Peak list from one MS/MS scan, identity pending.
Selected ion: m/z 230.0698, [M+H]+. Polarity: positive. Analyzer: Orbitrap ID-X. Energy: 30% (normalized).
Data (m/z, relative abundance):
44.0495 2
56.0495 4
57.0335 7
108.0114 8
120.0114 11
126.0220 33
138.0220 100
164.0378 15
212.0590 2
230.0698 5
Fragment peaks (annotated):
164.0378 C5H10NO3S+, 138.0220 C3H8NO3S+, 126.0220 C2H8NO3S+, 120.0114 C3H6NO2S+, 108.0114 C2H6NO2S+, 57.0335 C3H5O+, 56.0495 C3H6N+
What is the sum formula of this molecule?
C6H15NO6S
Compute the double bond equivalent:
0
What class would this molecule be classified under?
Organic acids and derivatives > Organic sulfonic acids and derivatives > Organosulfonic acids and derivatives
Structural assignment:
O=S(=O)(O)CCNC(CO)(CO)CO
Name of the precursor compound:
TES
